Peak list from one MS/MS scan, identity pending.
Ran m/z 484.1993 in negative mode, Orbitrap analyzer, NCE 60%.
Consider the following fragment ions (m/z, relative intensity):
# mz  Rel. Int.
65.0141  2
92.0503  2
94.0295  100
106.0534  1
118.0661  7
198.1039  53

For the [M+HCOO]- case the neutral comes to 484.1993 - 44.9982 = 439.2011 Da.
Accurate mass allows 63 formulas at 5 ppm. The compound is C26H25N5O2 (+0.6 ppm, 17 rings plus double bonds).
My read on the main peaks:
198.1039 C12H12N3-, loss of C15H14N2O4
118.0661 C8H8N-, loss of C19H18N4O4
94.0295 C5H4NO-, loss of C22H22N4O3
Structural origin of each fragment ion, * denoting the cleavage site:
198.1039 *Nc1cc(C2CC2)nn1-c1ccccc1
118.0661 *CC(N*)c1ccccc1
94.0295 *n1ccccc1=O
The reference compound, O=C(Nc1cc(C2CC2)nn1-c1ccccc1)NC(Cn1ccccc1=O)c1ccccc1, has the formula C26H25N5O2.
Because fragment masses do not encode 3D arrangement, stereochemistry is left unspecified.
